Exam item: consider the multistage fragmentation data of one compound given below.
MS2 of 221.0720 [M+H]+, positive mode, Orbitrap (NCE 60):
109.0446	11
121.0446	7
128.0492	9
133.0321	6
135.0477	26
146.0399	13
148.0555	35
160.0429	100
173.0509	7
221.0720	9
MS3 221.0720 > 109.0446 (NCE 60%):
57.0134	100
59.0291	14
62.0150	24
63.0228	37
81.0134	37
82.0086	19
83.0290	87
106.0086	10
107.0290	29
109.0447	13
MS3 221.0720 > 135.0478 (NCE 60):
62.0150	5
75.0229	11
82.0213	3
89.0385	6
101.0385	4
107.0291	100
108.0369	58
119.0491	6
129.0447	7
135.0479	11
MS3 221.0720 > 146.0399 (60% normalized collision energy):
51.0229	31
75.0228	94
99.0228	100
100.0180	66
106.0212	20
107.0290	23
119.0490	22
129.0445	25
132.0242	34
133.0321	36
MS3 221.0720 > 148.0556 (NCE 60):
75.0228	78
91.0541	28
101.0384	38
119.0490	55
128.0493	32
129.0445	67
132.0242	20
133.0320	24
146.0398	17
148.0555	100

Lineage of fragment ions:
C11H10FN2O2+ -(C4H4N2O2)-> C7H6F+
C11H10FN2O2+ -(C2H5NO2)-> C9H5FN+
1. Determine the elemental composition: C11H9FN2O2
2. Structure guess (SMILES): OC(=O)c1ccn(-c2ccc(F)cc2C)n1
3. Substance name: 1-(4-fluoro-2-methylphenyl)-1H-pyrazole-3-carboxylic acid
